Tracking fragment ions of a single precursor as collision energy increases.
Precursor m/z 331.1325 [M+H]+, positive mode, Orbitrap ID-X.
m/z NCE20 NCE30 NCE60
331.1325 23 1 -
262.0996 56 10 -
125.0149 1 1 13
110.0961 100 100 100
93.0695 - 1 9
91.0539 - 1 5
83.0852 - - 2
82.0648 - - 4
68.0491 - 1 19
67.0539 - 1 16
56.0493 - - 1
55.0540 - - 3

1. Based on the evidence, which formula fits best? C17H19ClN4O
2. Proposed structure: C12CCC(CC(n3ccnn3)C1)N2C(=O)Cc1ccc(Cl)cc1
3. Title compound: 2-(4-chlorophenyl)-1-[3-(1H-1,2,3-triazol-1-yl)-8-azabicyclo[3.2.1]octan-8-yl]ethan-1-one
